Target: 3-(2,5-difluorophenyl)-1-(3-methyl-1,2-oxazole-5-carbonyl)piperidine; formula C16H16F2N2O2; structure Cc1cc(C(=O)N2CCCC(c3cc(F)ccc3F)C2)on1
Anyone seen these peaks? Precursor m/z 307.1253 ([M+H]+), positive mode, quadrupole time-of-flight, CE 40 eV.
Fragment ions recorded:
over 30%	82.0290; 110.0242; 127.0358
5 to 30%	141.0524; 153.0518
up to 5%	133.0452; 139.0506; 151.0360; 166.0463; 179.0674; 181.0833; 196.0941; 198.1094
Collision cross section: 166.7
